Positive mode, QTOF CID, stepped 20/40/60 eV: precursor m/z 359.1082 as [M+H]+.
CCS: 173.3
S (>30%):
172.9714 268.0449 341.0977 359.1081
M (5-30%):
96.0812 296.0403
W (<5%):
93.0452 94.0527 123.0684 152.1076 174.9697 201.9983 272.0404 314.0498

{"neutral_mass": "358.1004", "precursor_ion": "C14H24BrN4O2+", "formula": "C14H23BrN4O2", "groups": "amide, alcohol, tertiary amine, piperidine, pyrazole, aryl bromide", "smiles": "CN(C)C(=O)CC1(O)CCCN(Cc2nn(C)cc2Br)C1"}
